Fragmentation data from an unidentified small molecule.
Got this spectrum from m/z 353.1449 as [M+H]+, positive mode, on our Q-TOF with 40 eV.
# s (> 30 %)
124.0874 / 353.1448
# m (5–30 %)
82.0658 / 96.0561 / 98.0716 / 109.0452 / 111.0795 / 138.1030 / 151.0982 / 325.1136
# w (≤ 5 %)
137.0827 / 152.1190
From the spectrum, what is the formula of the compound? C16H21FN4O2S
Substructure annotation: sulfonamide, benzene ring, piperidine, aryl fluoride
In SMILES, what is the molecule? CCn1cnnc1C1CCN(S(=O)(=O)c2ccc(C)c(F)c2)CC1
